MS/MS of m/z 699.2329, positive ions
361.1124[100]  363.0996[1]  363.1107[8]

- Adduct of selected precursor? [2M+Na]+
- Exact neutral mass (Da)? 338.1224
- Which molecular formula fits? C12H20F2N4O3S
- What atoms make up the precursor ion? C24H40F4N8NaO6S2+
- Which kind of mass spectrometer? Bruker timsTOF Pro 2
- Collision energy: 40 eV
- Collision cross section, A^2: 259.9
